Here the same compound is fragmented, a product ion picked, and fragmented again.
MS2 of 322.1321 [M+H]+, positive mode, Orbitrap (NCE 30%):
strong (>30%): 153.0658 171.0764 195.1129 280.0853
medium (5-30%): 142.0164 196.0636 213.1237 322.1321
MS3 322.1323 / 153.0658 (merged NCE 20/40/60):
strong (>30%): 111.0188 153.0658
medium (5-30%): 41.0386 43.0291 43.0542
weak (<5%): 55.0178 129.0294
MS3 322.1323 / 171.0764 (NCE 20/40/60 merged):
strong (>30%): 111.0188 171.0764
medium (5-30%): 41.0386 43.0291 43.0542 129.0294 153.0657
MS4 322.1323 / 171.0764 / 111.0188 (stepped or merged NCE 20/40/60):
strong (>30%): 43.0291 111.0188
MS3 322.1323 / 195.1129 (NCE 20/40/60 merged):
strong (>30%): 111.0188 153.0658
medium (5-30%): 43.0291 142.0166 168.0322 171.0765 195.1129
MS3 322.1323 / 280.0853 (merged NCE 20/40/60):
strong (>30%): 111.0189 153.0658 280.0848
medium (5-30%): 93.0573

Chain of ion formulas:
C16H21ClN3O2+, minus C9H12ClN gives C7H9N2O2+
C16H21ClN3O2+, minus C6H6ClN gives C10H15N2O2+
C16H21ClN3O2+, minus C3H6 gives C13H15ClN3O2+
Formula	C16H20ClN3O2
Smiles	c1cccc(Cl)c1NC(=O)c1cn(CCC)nc1OCCC
